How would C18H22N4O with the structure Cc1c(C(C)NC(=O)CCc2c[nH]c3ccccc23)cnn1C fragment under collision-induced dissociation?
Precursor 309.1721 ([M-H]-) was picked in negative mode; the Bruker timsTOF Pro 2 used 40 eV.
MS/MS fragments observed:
95.062:999 180.114:643 84.046:252
